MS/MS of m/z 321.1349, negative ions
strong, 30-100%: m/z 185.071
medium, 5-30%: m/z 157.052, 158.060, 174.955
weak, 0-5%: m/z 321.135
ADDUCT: [M-H]-
FORMULA: C18H18N4O2
SMILES: O=C(Cn1cc(-c2ccccc2)ncc1=O)NCCn1cccc1
INSTRUMENT: Orbitrap ID-X
COLLISION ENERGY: 20% (normalized)
